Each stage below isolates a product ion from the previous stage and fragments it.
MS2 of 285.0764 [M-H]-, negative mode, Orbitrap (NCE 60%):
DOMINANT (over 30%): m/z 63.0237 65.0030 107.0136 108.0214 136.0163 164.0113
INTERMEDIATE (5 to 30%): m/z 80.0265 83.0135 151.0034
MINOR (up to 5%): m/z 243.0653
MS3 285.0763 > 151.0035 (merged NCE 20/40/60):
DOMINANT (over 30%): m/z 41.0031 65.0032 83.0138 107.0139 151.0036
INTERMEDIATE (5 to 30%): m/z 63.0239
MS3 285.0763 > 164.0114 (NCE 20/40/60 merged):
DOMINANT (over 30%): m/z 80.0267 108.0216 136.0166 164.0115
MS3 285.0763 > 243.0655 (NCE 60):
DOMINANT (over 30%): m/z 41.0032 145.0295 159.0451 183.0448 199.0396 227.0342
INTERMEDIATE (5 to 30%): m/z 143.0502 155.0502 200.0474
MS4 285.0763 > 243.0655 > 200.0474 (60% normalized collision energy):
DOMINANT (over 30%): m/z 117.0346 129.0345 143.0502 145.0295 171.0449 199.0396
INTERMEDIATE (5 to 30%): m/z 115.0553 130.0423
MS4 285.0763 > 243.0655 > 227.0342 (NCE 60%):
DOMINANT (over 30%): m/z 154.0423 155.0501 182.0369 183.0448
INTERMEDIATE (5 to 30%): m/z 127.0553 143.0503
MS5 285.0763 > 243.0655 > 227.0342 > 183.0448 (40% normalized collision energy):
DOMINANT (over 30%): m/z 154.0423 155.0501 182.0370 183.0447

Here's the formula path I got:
C16H13O5- -(C9H10O)-> C7H3O4-
C16H13O5- -(C8H9O)-> C8H4O4-
C16H13O5- -(C2H2O)-> C14H11O4- -(C2H3O)-> C12H8O3-
C16H13O5- -(C2H2O)-> C14H11O4- -(CH4)-> C13H7O4- -(CO2)-> C12H7O2-
formula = C16H14O5
smiles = COc1ccc(C2CC(=O)c3c(O)cc(O)cc3O2)cc1
name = Isosakuranetin
